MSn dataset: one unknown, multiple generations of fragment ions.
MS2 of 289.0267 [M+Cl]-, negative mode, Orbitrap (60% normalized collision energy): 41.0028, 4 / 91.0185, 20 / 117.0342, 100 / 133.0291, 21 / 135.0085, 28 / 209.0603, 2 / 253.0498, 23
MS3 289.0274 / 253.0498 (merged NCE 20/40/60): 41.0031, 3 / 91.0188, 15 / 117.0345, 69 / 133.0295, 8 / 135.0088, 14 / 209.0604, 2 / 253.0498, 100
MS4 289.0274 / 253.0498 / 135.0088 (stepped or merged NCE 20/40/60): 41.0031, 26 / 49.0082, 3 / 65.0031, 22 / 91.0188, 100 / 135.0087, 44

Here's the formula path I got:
C15H10ClO4-, minus ClH gives C15H9O4-
Formula: C15H10O4
Smiles: c1(=O)cc(-c2ccc(O)cc2)oc2cccc(O)c12
Name: 4',5-Dihydroxyflavone
